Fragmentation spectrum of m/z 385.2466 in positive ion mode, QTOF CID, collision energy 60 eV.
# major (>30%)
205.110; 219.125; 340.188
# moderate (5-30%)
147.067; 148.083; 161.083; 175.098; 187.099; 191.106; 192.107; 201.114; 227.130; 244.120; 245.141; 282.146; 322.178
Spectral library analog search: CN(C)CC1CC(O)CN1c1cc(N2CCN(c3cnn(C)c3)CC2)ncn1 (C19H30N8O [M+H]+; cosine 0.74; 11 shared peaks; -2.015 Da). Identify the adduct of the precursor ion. [M+H]+. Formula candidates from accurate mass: C23H35ClF2 (-0.6 ppm), C19H28N8O (+1.9 ppm), C19H36N4S2 (+3.1 ppm); 45 CHNOPSFCl formulas within 10 ppm. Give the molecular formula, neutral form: C19H28N8O. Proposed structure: CN(C)CC1CC(O)CN1c1cc(N2CCN(c3ccnnc3)CC2)ncn1.
